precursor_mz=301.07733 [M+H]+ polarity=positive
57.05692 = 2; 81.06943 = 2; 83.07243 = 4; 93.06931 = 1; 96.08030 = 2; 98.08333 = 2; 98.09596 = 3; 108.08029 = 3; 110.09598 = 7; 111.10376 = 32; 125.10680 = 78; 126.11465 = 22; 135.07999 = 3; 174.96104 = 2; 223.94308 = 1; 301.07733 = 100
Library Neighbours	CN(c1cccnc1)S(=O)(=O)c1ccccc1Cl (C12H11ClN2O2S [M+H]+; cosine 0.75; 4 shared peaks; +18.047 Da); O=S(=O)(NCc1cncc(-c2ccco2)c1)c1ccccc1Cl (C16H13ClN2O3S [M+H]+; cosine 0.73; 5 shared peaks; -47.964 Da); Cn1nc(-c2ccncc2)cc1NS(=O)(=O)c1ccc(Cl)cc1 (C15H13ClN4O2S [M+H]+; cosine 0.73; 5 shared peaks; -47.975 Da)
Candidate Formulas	C13H17ClN2O2S (+0.4 ppm), C9H7F3N8O (+1.9 ppm), C9H16O11 (+2.6 ppm), C9H15F2N2O5P (+4.6 ppm); 29 CHNOPSFCl formulas within 5 ppm
Formula	C13H17ClN2O2S
Fragments	126.11465 C7H14N2+; 125.10680 C7H13N2+; 111.10376 C7H13N+; 110.09598 C7H12N+; 108.08029 C7H10N+; 83.07243 C5H9N+
Smiles	O=S(=O)(NN=C1CCCCCC1)c1ccc(Cl)cc1
Instrument	Orbitrap ID-X
Collision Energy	NCE 20%
